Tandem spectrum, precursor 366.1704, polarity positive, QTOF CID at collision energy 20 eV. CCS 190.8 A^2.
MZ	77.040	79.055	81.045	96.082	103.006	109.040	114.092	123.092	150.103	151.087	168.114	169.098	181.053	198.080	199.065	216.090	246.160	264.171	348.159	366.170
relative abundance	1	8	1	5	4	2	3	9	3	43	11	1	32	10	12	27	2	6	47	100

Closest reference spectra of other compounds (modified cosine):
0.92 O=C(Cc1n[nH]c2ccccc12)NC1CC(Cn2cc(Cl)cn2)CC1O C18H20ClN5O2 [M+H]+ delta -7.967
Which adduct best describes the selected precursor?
[M+Na]+
Monoisotopic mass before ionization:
343.1808
Candidate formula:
C18H22FN5O
Key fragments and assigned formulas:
348.159 C18H20FN5Na+; 216.090 C10H12FN3Na+; 199.065 C10H9FN2Na+; 151.087 C8H11N2O+; 123.092 C7H11N2+; 96.082 C6H10N+
Which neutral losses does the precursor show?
H2O (water) to 348.159
Structure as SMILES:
C1C(F)CN(Cc2cncnc2)C1CN(C)C(=O)c1cncc(C)c1
